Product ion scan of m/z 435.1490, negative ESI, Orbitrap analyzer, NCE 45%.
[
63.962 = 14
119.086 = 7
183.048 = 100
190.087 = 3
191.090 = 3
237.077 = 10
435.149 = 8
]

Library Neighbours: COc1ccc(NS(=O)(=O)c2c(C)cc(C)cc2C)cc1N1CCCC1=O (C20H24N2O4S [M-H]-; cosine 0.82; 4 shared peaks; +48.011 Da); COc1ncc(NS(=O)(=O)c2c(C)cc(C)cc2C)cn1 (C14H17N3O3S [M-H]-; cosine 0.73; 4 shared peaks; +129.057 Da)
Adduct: [M-H]-
Neutral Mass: 436.1569
Candidate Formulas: C20H28ClF3N2OS (0.0 ppm), C23H24N4O3S (-1.5 ppm), C18H33ClF3O2PS (-3.8 ppm); 107 CHNOPSFCl formulas within 5 ppm
Formula: C23H24N4O3S
Fragments: 237.077 C13H9N4O-, 183.048 C9H11O2S-, 63.962 O2S-
Rdbe: 14
Smiles: COc1ccc2nc(-c3ccc(C)c(NS(=O)(=O)c4cc(C)c(C)cc4C)c3)cn2n1
